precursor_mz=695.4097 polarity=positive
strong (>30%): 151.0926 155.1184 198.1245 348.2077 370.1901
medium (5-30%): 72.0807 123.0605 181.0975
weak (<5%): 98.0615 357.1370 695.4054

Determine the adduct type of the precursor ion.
[2M+H]+
neutral_monoisotopic_mass:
347.2009
What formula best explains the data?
C19H26FN3O2
Precursor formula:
C38H53F2N6O4+
Fragment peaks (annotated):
348.2077 C19H27FN3O2+; 181.0975 C9H13N2O2+; 155.1184 C8H15N2O+; 123.0605 C8H8F+; 72.0807 C4H10N+
Key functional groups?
lactam; urea; benzene ring; aryl fluoride
Structure, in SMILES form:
CCC(NC(=O)NCC1CC(=O)N(C2CC2)C1)c1ccc(C)c(F)c1
Instrument:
Bruker timsTOF Pro 2
CE:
20/40/60 eV combined
Collision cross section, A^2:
257.3
